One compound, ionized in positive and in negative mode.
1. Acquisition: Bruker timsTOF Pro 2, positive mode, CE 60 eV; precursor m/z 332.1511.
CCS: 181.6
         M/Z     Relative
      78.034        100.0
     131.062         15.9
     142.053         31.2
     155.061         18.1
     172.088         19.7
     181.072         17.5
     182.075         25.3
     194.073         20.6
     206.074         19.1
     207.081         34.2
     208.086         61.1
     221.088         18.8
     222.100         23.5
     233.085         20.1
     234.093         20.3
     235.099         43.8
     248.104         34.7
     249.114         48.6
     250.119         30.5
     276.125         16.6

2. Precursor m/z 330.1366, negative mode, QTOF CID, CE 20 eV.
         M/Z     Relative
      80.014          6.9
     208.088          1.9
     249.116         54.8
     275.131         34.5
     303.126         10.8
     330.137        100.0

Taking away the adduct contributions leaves 331.1438 from 332.1511 as [M+H]+, 331.1439 from 330.1366 as [M-H]-.
FORMULA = C19H17N5O
FRAGMENTS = from the [M-H]- precursor, 303.126 C18H15N4O-; 249.116 C15H13N4-; 80.014 C4H2NO-
SMILES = C#CCNC(=O)c1cc(C2CC2)nc2c1c(C)nn2-c1ccccn1
